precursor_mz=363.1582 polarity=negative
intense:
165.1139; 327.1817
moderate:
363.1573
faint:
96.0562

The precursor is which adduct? [M+Cl]-
Molecular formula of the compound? C18H24N4O2
Exercise: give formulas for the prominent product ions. 327.1817 C18H23N4O2-; 165.1139 C8H13N4-; 96.0562 C4H6N3-
Which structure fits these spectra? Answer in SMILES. C1CC(c2n[nH]c(C)n2)CN(C(=O)CCc2ccc(OC)cc2)C1
Substance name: 3-(4-METHOXYPHENYL)-1-[3-(5-METHYL-4H-1,2,4-TRIAZOL-3-YL)PIPERIDIN-1-YL]PROPAN-1-ONE
Instrument: Orbitrap ID-X
Collision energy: stepped or merged NCE 15/20/60
